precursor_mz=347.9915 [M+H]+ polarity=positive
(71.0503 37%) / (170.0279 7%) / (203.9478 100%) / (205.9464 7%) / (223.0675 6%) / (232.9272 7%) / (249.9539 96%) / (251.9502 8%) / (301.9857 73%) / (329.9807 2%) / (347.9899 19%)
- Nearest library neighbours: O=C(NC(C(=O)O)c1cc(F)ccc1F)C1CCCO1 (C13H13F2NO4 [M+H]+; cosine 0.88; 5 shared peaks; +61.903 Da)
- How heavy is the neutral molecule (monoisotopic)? 346.9827
- Provide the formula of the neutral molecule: C12H14BrNO4S
- Determine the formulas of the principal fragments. 301.9857 C11H13BrNO2S+, 249.9539 C7H9BrNO2S+, 232.9272 C7H6BrO2S+, 203.9478 C6H7BrNS+, 71.0503 C4H7O+
- Give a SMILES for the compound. O=C(O)C(Cc1sccc1Br)NC(=O)C1CCCO1
- MS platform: Bruker timsTOF Pro 2
- Energy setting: 20 eV
